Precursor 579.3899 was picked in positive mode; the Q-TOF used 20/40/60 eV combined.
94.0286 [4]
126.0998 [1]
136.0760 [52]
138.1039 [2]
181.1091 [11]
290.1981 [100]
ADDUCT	[2M+H]+
NEUTRAL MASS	289.1903
FORMULA	C15H23N5O
SMILES	CC(C)c1nnc(CNC(=O)c2cccn2C(C)C)n1C
